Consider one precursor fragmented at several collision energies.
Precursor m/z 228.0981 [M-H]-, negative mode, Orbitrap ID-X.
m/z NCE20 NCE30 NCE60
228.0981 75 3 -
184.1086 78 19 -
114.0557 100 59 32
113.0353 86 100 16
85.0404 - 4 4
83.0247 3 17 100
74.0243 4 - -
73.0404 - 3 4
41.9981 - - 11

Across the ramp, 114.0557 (C5H8NO2-) is the base peak at the low end and 83.0247 (C3H3N2O-) at the high end.
Q: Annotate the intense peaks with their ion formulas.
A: 184.1086 C8H14N3O2-; 114.0557 C5H8NO2-; 113.0353 C4H5N2O2-; 83.0247 C3H3N2O-; 41.9981 CNO-
Q: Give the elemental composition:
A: C9H15N3O4
Q: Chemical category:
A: Carboxylic acids and derivatives / Amino acids, peptides, and analogues
Q: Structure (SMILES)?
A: NCC(=O)NCC(=O)N1CCCC1C(=O)O
Q: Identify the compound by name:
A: H-Gly-Gly-Pro-OH
